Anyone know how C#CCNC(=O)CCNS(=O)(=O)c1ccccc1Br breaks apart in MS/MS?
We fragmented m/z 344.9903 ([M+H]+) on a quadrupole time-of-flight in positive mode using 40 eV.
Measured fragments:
[94.0426, 3]
[154.9499, 100]
[182.9558, 19]
[218.9113, 74]
[247.9379, 9]
[249.9353, 12]
Ion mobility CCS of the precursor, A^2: 165.1
